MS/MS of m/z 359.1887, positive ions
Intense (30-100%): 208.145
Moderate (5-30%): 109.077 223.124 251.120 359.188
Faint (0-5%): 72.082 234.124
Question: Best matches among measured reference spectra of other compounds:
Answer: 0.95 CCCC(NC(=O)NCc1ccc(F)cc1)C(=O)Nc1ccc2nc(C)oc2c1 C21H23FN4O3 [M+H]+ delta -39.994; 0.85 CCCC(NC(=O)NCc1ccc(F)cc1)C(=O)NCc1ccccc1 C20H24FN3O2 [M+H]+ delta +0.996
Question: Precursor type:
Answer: [M+H]+
Question: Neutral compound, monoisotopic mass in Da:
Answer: 358.1805
Question: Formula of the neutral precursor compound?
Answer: C19H23FN4O2
Question: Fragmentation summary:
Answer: 251.120 C13H16FN2O2+, 234.124 C12H16N3O2+, 223.124 C12H16FN2O+
Question: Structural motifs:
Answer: amide; urea; benzene ring; pyridine; aryl fluoride
Question: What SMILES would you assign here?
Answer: CCCC(NC(=O)NCc1ccc(F)cc1)C(=O)NCc1cccnc1
Question: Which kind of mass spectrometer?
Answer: Bruker timsTOF Pro 2
Question: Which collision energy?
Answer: 20 eV
Question: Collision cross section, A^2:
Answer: 179.5
